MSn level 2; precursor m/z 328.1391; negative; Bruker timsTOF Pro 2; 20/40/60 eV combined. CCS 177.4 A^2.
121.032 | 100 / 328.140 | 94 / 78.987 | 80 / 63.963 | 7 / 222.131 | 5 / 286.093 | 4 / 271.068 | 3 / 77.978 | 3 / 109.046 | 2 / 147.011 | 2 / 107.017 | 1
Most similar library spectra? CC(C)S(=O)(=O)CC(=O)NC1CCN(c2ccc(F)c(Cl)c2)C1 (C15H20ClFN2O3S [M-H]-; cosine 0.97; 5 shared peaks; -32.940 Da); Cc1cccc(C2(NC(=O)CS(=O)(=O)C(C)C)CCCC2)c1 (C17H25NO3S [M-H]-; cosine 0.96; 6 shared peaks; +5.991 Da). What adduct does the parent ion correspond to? [M-H]-. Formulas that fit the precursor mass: C16H24FNO3S (+0.9 ppm), C16H22ClF2N3 (-2.0 ppm), C14H24ClN5S (+6.9 ppm), C10H23N3O9 (+9.0 ppm), C9H25ClN7O2P (-9.8 ppm); 40 CHNOPSFCl formulas within 10 ppm. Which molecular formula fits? C16H24FNO3S. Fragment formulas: 286.093 C13H17FNO3S-, 222.131 C13H17FNO-, 121.032 C4H9O2S-, 78.987 CH3O2S-, 63.963 O2S-. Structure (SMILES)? CC(C)S(=O)(=O)CC(=O)NC(c1cccc(F)c1)C(C)(C)C.
